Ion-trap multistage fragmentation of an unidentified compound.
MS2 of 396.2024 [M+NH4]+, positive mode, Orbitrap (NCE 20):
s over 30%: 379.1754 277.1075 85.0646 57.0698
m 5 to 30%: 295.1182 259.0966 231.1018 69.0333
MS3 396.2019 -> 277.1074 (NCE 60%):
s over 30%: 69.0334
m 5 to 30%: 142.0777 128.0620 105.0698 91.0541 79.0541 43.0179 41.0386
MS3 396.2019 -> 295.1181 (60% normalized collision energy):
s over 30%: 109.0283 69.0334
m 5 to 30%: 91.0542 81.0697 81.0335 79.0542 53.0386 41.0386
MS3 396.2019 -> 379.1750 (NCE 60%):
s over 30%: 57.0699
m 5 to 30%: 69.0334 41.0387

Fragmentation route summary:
C20H30NO7+ -(C5H13NO2)-> C15H17O5+
C20H30NO7+ -(C5H11NO)-> C15H19O6+
C20H30NO7+ -(H3N)-> C20H27O7+
1. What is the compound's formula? C20H26O7
2. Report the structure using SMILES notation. C=C1C(=O)OC2C1CC(=O)C(C)C(O)(C(=O)C=CC)C2OC(=O)C(C)CC
